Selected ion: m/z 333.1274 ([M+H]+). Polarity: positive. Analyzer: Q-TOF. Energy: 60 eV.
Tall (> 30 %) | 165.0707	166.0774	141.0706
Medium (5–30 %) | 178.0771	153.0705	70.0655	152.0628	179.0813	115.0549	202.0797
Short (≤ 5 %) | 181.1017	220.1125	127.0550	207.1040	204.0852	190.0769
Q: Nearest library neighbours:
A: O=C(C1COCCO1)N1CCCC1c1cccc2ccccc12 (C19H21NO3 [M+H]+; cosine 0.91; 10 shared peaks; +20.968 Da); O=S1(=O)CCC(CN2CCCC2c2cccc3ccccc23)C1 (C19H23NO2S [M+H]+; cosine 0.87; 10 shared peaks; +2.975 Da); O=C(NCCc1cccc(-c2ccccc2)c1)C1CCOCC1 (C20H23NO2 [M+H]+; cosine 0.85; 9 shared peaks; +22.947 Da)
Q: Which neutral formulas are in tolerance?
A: C17H20N2O3S (+2.0 ppm), C17H20F4S (-6.2 ppm), C18H21O4P (+7.2 ppm); 73 CHNOPSFCl formulas within 10 ppm
Q: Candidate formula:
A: C17H20N2O3S
Q: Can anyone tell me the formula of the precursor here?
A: C17H21N2O3S+
Q: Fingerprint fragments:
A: 70.0655 = pyrrolinium (proline/pyrrolidine immonium)
Q: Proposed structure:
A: CNS(=O)(=O)CC(=O)N1CCCC1c1cccc2ccccc12
